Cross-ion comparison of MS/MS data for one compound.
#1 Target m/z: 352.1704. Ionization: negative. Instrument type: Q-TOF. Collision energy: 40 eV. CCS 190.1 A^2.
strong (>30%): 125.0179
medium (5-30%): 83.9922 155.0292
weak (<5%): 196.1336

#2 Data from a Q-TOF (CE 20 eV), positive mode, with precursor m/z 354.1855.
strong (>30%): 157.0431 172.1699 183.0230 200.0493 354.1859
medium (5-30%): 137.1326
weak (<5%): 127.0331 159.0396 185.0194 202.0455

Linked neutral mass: 353.1777 from 352.1704 as [M-H]-; 353.1782 from 354.1855 as [M+H]+
FORMULA	C17H27N3O3S
FRAGMENTS	from the [M-H]- precursor, 196.1336 C11H18NO2-, 155.0292 C6H7N2OS-, 125.0179 C5H5N2S-, 83.9922 C3H2NS-
SMILES	CC1CC(C)(C)CC(CO)(NC(=O)Nc2nc3c(s2)COCC3)C1
